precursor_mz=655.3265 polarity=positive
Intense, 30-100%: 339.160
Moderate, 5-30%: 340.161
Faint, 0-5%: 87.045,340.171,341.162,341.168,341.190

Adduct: [2M+Na]+
Formula: C17H21FN4O
Rdbe: 9
Instrument: Bruker timsTOF Pro 2
Collision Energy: 40 eV
Ccs: 262.1
